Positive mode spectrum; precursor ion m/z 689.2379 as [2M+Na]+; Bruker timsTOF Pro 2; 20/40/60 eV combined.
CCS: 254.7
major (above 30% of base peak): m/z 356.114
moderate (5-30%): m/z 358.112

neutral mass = 333.1244
formula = C17H20ClN3O2
precursor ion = C34H40Cl2N6NaO4+
rdbe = 9
